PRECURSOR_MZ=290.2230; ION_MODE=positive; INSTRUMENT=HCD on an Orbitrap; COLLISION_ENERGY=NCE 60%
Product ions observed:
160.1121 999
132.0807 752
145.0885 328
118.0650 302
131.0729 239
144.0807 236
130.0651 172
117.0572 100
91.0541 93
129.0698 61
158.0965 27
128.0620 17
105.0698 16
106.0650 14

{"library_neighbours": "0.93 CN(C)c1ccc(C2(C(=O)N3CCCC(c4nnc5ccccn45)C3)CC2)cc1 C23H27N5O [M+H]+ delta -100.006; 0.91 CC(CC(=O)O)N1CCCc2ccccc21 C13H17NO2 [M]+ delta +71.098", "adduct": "[M+H]+", "formula": "C17H27N3O", "fragments": "160.1121 C11H14N+, 145.0885 C10H11N+, 132.0807 C9H10N+, 131.0729 C9H9N+, 118.0650 C8H8N+", "smiles": "CC(C)NC(=O)CCNC1CCCN(C)c2ccccc21"}
